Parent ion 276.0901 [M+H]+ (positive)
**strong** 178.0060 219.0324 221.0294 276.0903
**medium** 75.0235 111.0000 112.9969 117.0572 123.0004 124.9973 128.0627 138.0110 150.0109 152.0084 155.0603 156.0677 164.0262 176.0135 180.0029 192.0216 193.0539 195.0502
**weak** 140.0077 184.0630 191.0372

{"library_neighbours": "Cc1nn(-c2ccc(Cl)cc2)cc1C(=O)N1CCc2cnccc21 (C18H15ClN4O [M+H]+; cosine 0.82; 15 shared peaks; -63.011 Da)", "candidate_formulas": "C14H14ClN3O (+1.0 ppm), C13H19Cl2NO (-5.6 ppm), C8H16ClF2N3O3 (-7.3 ppm); 33 CHNOPSFCl formulas within 10 ppm", "formula": "C14H14ClN3O", "smiles": "Cc1nn(-c2ccc(Cl)cc2)cc1C(=O)NC1CC1", "instrument": "Bruker timsTOF Pro 2", "collision_energy": "20/40/60 eV combined", "ccs": "168.7"}
